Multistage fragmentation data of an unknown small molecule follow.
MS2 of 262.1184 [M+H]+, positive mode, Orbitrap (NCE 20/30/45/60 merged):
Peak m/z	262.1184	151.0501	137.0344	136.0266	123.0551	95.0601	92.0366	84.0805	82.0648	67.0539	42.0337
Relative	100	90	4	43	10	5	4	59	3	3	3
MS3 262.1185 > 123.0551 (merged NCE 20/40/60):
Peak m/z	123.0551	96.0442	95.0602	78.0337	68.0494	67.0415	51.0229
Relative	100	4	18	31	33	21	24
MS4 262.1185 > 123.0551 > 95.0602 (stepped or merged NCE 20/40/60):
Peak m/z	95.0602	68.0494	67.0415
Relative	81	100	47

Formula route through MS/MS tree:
C13H16N3O3+ -(C7H9NO2)-> C6H7N2O+ -(CO)-> C5H7N2+
Formula: C13H15N3O3
Smiles: COc1ncccc1N1C(=O)N2CCCC2(C)C1=O
